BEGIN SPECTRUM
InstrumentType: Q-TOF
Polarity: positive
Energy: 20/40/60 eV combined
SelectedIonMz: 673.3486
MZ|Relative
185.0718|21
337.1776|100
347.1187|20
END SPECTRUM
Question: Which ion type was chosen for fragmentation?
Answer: [2M+H]+
Question: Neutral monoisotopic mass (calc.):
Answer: 336.1699
Question: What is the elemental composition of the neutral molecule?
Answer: C18H20N6O
Question: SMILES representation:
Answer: C(=O)(c1ccc(-n2ccc(C)n2)cc1)N1CCn2c(CC)nnc2C1
